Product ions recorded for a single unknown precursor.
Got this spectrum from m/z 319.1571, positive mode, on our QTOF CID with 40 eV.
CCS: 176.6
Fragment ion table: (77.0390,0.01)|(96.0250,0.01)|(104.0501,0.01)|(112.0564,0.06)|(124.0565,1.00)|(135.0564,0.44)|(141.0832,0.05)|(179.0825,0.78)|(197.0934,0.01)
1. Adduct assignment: [M+H]+
2. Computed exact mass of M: 318.1492
3. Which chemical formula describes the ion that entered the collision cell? C16H20FN4O2+
4. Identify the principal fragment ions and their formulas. 179.0825 C9H11N2O2+, 141.0832 C7H10FN2+, 124.0565 C7H7FN+, 112.0564 C6H7FN+
5. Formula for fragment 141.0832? C7H10FN2+
6. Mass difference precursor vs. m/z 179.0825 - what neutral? C7H9FN2
7. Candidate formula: C16H19FN4O2
8. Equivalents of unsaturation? 9
9. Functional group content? amide; pyridine; pyrazole; aryl fluoride
10. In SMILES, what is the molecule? CC1Cc2c(C(=O)NCCc3ncccc3F)n[nH]c2C(C)O1
